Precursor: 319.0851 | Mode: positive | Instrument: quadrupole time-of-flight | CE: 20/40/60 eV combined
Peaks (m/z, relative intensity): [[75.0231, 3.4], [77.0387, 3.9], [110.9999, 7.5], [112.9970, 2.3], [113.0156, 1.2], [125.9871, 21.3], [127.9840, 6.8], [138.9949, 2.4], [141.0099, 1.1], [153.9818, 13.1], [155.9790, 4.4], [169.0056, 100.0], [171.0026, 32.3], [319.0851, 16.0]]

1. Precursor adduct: [M+H]+
2. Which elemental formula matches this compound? C16H15ClN2O3
3. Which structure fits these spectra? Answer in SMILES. COc1cccc(Cl)c1C(=O)N1CC(C)Oc2ncccc21
4. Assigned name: 1-(2-chloro-6-methoxybenzoyl)-3-methyl-1H,2H,3H-pyrido[2,3-b][1,4]oxazine
